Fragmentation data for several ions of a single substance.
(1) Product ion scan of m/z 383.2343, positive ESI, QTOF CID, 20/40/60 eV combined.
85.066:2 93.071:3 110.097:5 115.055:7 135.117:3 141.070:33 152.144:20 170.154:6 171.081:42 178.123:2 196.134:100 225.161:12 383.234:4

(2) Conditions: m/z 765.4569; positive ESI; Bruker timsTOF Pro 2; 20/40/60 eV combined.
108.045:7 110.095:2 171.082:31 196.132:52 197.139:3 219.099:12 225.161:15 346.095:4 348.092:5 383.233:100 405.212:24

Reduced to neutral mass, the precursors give 382.2270 from 383.2343 as [M+H]+, 382.2248 from 765.4569 as [2M+H]+.
FORMULA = C23H30N2O3
FRAGMENTS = from the [M+H]+ precursor, 225.161 C12H21N2O2+; 196.134 C11H18NO2+; 171.081 C12H11O+; 152.144 C10H18N+; 141.070 C11H9+
SMILES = COc1ccc2ccccc2c1CNC(=O)N1CCC(C2CCCCO2)CC1
